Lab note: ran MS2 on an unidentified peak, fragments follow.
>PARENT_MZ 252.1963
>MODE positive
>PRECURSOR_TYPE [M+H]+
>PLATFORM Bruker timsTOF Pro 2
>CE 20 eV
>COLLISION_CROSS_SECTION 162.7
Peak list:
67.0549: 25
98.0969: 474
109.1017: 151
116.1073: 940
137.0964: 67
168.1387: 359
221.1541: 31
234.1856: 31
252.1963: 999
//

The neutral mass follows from [M+H]+ as 252.1963 - 1.0073 = 251.1890 Da.
Within 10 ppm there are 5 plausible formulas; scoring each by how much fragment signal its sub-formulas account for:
C15H25NO2 +2.0 ppm, 99%
C12H26FNO3 -2.6 ppm, 45%
C8H22FN7O +8.1 ppm, 71%
C15H25NO2 explains the most fragment signal, so it is taken as the formula (+2.0 ppm, 4 rings plus double bonds).
Interpreting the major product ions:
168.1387 C10H18NO+, loss of C5H8O
137.0964 C9H13O+, loss of C6H13NO
116.1073 C6H14NO+, loss of C9H12O
109.1017 C8H13+, loss of C7H13NO2
98.0969 C6H12N+, loss of C9H14O2
Substructure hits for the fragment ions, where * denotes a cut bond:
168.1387 *N(C)C(=O)CC1CC2CCC1C2
137.0964 *C(=O)CC1CC2CCC1C2
116.1073 *N(C)C1(CO)CCC1
109.1017 *CC1CC2CCC1C2
Result: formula C15H25NO2, SMILES CN(C(=O)CC1CC2CCC1C2)C1(CO)CCC1
